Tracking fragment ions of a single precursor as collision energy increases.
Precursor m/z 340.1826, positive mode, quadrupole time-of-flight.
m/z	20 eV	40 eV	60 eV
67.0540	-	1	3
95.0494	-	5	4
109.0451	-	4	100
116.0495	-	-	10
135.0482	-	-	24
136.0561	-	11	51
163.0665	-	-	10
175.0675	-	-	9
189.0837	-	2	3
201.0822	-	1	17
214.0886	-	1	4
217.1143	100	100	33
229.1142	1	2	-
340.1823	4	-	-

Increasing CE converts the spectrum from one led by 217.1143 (C13H14FN2+) to one led by 109.0451 (C7H6F+).
{"adduct": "[M+H]+", "formula": "C20H22FN3O", "smiles": "CC(C)C#CC(=O)N1CC(C)(C)C1c1nccn1-c1ccc(F)cc1"}
